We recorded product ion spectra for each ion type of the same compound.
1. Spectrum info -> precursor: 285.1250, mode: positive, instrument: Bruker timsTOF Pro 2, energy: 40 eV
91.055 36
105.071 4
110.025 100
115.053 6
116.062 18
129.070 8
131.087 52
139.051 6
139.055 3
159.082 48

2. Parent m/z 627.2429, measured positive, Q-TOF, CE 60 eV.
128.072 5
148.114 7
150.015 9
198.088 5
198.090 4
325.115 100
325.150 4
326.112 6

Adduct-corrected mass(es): 302.1283 from 285.1250 as [M+H-H2O]+, 302.1268 from 627.2429 as [2M+Na]+.
FORMULA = C16H18N2O4
FRAGMENTS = from the [2M+Na]+ precursor, 325.115 C16H18N2NaO4+, 148.114 C10H14N+
SMILES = Cc1ccccc1CC(CNC(=O)c1ncoc1C)C(=O)O
